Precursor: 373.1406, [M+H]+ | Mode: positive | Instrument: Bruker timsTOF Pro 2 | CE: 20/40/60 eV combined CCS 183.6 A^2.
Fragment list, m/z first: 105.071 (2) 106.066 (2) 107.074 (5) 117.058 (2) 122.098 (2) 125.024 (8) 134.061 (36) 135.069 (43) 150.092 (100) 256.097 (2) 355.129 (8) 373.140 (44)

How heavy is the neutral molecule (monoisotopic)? 372.1321
Formula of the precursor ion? C19H21N2O6+
Product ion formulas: 150.092 C9H12NO+; 135.069 C8H9NO+; 134.061 C8H8NO+
Annotation, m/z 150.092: C9H12NO+
Neutral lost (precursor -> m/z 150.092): C10H9NO5
What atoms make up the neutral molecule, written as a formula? C19H20N2O6
Determine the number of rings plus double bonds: 11
Groups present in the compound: carboxylic acid; amide; lactam; methoxy; benzene ring; furan
Best-matching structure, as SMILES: COc1ccc(C)cc1N1CC(C(=O)NCc2ccc(C(=O)O)o2)CC1=O
